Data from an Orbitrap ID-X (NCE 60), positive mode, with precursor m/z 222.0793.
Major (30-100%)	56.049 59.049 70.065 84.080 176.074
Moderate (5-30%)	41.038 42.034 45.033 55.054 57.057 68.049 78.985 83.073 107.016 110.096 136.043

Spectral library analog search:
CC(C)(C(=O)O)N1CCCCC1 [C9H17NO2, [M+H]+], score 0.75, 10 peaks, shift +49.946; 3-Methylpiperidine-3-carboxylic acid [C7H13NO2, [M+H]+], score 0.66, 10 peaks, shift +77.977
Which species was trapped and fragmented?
[M+H]+
Chemical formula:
C8H15NO4S
Mass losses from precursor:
CH2O2 (formic acid (or H2O + CO)) to 176.074
What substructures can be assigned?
carboxylic acid; sulfone; tertiary amine
Putative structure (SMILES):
CC(C)(C(=O)O)N1CCS(=O)(=O)CC1
